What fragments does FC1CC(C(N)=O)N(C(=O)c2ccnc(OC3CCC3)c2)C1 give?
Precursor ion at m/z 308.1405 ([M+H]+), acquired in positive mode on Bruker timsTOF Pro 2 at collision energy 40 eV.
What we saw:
# DOMINANT (> 30 %)
122.024
# INTERMEDIATE (5–30 %)
94.030 209.073 [C10H10FN2O2+]
CCS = 173.2
